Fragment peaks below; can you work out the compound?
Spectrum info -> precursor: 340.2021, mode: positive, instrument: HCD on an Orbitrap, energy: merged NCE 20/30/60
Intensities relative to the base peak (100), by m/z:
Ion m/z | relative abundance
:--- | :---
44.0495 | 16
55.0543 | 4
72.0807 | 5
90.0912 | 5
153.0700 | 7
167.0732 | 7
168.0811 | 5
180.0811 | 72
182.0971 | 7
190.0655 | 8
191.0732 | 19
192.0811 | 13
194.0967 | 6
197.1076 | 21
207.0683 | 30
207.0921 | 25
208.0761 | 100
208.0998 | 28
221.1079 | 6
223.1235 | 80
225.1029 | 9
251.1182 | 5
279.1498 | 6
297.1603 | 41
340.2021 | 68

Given [M+H]+, one obtains M = 340.2021 - 1.0073 = 339.1948 Da.
Tolerance 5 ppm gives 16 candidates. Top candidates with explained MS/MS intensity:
C11H27FN7O2P +0.1 ppm, 84%
C20H25N3O2 +0.4 ppm, 99%
C10H23F2N9O2 +1.6 ppm, 79%
C13H22FN9O +5.0 ppm, 71%
Fragment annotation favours C20H25N3O2, with a +0.4 ppm error and RDBE of 10.
Top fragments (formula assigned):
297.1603 C18H21N2O2+, loss of C2H5N
223.1235 C15H15N2+, loss of C5H11NO2
208.0998 C14H12N2+, loss of C6H14NO2
208.0761 C14H10NO+, loss of C6H16N2O
207.0921 C14H11N2+, loss of C6H15NO2
207.0683 C14H9NO+, loss of C6H17N2O
180.0811 C13H10N+, loss of C7H16N2O2
Proposed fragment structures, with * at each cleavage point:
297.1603 *C(C=C1c2cccc3[nH]cc(c23)CC1*)C(=O)NC(CC)CO
223.1235 *C1C=C2c3cccc4[nH]cc(c34)CC2N(C)C1
208.0998 *C1C=C2c3cccc4[nH]cc(c34)CC2N(*)C1
207.0921 *C1C=C2c3cccc4[nH]cc(c34)CC2N(*)C1
Class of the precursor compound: Ergoline and derivatives / Lysergic acids and derivatives
Hit: methylergonovine, C20H25N3O2, CCC(CO)NC(=O)C1C=C2c3cccc4[nH]cc(c34)CC2N(C)C1
